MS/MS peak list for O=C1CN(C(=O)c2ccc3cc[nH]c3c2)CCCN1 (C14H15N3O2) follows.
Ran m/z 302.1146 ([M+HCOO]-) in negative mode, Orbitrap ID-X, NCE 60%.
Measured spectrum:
strong (>30%): 41.9981 44.9977
medium (5-30%): 115.0423 116.0501 143.0371 144.0449 169.0401 171.0558 173.0714 185.0714 198.0429 199.0507 213.1027 228.1139 256.1086
weak (<5%): 183.0561
